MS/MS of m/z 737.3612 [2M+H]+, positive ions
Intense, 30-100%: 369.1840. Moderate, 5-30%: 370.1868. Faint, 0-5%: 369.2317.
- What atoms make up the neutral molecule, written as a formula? C19H21FN6O
- Which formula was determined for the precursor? C38H43F2N12O2+
- Instrument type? Bruker timsTOF Pro 2
- Collision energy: 20 eV
- Collision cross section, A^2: 268.7
